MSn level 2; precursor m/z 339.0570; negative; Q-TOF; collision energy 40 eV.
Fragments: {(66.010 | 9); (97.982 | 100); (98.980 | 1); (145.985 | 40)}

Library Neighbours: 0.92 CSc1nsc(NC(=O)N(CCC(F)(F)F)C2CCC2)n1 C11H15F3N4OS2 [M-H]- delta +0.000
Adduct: [M-H]-
Formula: C11H15F3N4OS2
Precursor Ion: C11H14F3N4OS2-
Fragments: 145.985 C3H4N3S2-, 97.982 C2N3S-
Rdbe: 5
Groups: urea, thioether, trifluoromethyl
Name: 3-[3-(methylsulfanyl)-1,2,4-thiadiazol-5-yl]-1-[3-(trifluoromethyl)cyclohexyl]urea
Smiles: CSc1nsc(NC(=O)NC2CCCC(C(F)(F)F)C2)n1
